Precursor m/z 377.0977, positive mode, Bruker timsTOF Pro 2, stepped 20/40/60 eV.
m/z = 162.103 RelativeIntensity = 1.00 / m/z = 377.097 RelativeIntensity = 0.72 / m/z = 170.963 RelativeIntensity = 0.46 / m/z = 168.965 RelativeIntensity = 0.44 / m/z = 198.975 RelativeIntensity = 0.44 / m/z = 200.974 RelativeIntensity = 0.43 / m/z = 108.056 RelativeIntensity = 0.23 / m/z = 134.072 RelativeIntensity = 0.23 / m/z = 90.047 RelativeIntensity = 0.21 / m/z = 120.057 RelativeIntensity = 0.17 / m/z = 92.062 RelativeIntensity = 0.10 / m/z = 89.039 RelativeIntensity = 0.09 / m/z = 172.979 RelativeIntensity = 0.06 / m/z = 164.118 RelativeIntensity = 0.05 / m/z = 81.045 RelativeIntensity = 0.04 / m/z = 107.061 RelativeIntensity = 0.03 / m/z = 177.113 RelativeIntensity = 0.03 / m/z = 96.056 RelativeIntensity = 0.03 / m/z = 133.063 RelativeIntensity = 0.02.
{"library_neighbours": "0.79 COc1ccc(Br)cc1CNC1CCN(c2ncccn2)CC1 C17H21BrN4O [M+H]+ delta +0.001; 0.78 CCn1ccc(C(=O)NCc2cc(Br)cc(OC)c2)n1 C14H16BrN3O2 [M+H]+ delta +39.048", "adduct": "[M+H]+", "formula": "C17H21BrN4O", "fragments": "198.975 C8H8BrO+; 168.965 C7H6Br+; 162.103 C9H12N3+", "groups": "methoxy; secondary amine; benzene ring; piperidine; aryl bromide", "name": "N-[(5-bromo-2-methoxyphenyl)methyl]-1-(pyridazin-3-yl)piperidin-3-amine", "smiles": "COc1ccc(Br)cc1CNC1CCCN(c2cccnn2)C1"}
